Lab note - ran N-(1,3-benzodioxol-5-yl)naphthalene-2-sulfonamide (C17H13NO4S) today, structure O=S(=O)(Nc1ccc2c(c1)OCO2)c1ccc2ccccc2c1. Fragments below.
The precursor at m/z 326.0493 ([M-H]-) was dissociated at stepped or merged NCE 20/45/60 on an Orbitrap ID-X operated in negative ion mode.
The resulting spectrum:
<m_z>107.0370 108.0448 143.0495 191.0163 233.0836 234.0914 298.0533 326.0481</m_z>
<rel_int>0.059 0.091 0.120 0.604 0.044 0.177 0.140 1.000</rel_int>
<ion>"C6H5NO-" "C6H6NO-" "" "C10H7O2S-" "" "" "C16H12NO3S-" "C17H12NO4S-"</ion>
